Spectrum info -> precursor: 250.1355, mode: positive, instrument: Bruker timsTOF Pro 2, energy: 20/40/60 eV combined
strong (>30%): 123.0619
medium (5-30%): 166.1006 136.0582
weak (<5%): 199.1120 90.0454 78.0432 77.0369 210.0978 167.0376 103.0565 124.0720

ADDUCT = [M+H]+
FORMULA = C13H16FN3O
SMILES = Cc1nnc(CN(C)Cc2cc(F)ccc2C)o1
